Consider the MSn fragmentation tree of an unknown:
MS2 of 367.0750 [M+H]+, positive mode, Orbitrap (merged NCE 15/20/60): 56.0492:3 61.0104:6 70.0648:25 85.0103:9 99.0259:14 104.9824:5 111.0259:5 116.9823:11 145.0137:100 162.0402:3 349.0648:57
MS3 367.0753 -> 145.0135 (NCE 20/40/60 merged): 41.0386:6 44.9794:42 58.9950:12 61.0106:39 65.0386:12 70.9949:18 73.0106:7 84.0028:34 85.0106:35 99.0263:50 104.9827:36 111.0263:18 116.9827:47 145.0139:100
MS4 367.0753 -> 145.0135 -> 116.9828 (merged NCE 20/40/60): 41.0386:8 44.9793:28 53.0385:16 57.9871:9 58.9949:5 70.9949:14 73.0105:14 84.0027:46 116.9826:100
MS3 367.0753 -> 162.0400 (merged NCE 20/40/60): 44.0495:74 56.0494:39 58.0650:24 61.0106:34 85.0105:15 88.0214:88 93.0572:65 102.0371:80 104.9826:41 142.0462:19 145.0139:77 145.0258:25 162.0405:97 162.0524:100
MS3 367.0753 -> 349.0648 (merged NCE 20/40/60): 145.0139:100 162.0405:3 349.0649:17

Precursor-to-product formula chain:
C14H18F3N2O2S2+ -(H2O)-> C14H16F3N2OS2+
- Formula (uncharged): C14H17F3N2O2S2
- Enter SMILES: N(C(=O)NCC1(O)CSCCSC1)c1ccc(C(F)(F)F)cc1
